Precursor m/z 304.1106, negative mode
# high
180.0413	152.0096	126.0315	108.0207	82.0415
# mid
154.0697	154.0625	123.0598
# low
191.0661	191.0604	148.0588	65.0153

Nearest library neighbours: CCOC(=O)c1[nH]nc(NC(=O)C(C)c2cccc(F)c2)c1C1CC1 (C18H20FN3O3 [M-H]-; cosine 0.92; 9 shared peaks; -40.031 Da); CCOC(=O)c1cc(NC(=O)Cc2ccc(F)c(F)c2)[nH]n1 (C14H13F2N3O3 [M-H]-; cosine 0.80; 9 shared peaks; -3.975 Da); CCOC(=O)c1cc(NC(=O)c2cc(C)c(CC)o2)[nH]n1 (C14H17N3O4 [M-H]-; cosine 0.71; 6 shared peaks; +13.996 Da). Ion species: [M-H]-. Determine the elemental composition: C15H16FN3O3. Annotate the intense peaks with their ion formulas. 154.0697 C8H9FNO-; 108.0207 C4H2N3O-; 82.0415 C3H4N3-. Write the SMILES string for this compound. CCOC(=O)c1cc(NC(=O)C(C)c2cccc(F)c2)[nH]n1. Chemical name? ethyl 5-[2-(3-fluorophenyl)propanamido]-1H-pyrazole-3-carboxylate. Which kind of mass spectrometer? Bruker timsTOF Pro 2. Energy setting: 40 eV. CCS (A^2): 177.6.
